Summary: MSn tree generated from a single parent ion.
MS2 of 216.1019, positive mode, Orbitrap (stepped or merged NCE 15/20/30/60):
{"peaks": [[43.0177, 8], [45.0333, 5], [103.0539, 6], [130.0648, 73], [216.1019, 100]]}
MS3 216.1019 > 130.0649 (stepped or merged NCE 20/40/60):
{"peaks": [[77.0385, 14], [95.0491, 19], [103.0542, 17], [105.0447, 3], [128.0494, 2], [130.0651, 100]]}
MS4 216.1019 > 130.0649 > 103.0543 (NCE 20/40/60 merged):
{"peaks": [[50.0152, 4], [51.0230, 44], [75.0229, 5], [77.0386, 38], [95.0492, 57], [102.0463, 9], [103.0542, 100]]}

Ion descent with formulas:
C13H14NO2+ -(C4H6O2)-> C9H8N+ -(CHN)-> C8H7+
{"adduct": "[M+H-H2O]+", "formula": "C13H15NO3", "smiles": "O=C(O)C1CCCN(C(=O)c2ccccc2)C1"}
